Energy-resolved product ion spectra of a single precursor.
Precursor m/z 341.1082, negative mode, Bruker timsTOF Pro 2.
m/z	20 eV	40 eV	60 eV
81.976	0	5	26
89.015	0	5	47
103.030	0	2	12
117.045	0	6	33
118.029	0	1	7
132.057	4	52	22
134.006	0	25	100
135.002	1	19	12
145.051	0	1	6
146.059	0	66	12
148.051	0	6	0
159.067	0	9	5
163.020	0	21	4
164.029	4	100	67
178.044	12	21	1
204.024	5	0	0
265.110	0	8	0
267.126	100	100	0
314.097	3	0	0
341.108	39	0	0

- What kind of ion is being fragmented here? [M-H]-
- Fragment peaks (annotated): 178.044 C8H8N3S-; 164.029 C7H6N3S-; 146.059 C9H8NO-; 135.002 C6H3N2S-; 134.006 C7H4NS-; 132.057 C7H6N3-; 117.045 C7H5N2-; 103.030 C6H3N2-
- Top-ranked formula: C17H18N4O2S
- SMILES: COc1ccc(CNC(=O)CSc2nnc(C)c(C)c2C#N)cc1
